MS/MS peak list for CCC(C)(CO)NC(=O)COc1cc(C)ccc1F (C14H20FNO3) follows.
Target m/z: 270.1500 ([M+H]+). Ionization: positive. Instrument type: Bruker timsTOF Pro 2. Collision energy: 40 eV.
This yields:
Minor [≤ 5 %] | 127.055,126.047,121.045,95.030
Moderate [5–30 %] | 119.049,91.055,83.030
Major [> 30 %] | 139.056,111.061,109.045
CCS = 162.4
